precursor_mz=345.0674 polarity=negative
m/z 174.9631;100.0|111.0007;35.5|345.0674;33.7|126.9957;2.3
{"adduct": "[M-H]-", "candidate_formulas": "C14H19ClN2O4S (-2.1 ppm), C14H22Cl2F2OS (+3.0 ppm), C9H16F2N4O6S (-3.4 ppm), C10H12F2N8O2S (-7.3 ppm), C12H22Cl2FN2O2P (-9.6 ppm); 114 CHNOPSFCl formulas within 10 ppm", "formula": "C14H19ClN2O4S", "smiles": "CC1(C)CC1NC(=O)C(CO)NS(=O)(=O)c1ccc(Cl)cc1", "instrument": "Bruker timsTOF Pro 2", "collision_energy": "stepped 20/40/60 eV", "ccs": "178.1"}
